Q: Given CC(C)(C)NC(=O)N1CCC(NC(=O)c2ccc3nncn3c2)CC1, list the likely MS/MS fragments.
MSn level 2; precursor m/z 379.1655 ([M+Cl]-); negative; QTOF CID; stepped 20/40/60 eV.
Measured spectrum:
strong (>30%): 244.1212 [C12H14N5O-] 118.0404 [C6H4N3-]
medium (5-30%): 379.1660 343.1873 [C17H23N6O2-]
weak (<5%): 91.0314
